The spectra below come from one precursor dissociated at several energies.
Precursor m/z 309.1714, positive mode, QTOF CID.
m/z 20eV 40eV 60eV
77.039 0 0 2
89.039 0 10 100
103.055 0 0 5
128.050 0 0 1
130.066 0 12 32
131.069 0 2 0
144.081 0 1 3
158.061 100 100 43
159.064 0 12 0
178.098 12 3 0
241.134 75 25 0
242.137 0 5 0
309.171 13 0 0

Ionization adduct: [M+H]+. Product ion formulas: 241.134 C15H17N2O+; 178.098 C9H12N3O+; 158.061 C10H8NO+; 130.066 C9H8N+. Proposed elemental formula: C18H20N4O. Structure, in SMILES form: Cn1c(C(=O)N2CCCC2Cn2cccn2)cc2ccccc21.
